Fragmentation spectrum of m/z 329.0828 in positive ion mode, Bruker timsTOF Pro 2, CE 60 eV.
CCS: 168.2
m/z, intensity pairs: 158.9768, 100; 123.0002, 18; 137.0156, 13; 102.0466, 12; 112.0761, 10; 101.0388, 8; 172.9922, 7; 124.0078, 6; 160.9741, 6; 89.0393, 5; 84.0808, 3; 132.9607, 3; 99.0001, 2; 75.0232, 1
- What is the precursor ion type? [M+H]+
- Candidate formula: C15H18Cl2N2O2
- Canonical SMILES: CC1NC(=O)CCC1NC(=O)CCc1ccc(Cl)cc1Cl
